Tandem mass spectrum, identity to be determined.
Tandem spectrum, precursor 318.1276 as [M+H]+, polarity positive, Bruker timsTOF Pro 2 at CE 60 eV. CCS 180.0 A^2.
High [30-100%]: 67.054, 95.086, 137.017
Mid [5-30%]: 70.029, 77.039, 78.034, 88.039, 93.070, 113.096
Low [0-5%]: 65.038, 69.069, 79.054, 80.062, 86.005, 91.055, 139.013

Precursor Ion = C16H20N3O2S+
Fragments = 137.017 C6H5N2S+, 95.086 C7H11+, 67.054 C5H7+
Formula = C16H19N3O2S
Smiles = O=C(c1nc2cnccc2s1)N1CCOC2(CCCCC2)C1
